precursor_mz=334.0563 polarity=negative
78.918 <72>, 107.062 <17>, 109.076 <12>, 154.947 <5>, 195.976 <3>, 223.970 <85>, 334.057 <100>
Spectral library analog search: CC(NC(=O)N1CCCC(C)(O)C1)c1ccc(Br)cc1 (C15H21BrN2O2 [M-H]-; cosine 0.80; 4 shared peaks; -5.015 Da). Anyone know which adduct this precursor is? [M-H]-. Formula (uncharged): C15H18BrN3O. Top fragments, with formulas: 223.970 C9H7BrNO-; 195.976 C8H7BrN-; 109.076 C6H9N2-; 107.062 C6H7N2-; 78.918 Br-. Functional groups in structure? nitrile; urea; benzene ring; piperidine; aryl bromide. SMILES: CC(NC(=O)N1CCC(C#N)CC1)c1ccc(Br)cc1. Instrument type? Bruker timsTOF Pro 2. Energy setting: stepped 20/40/60 eV. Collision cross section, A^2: 175.3.
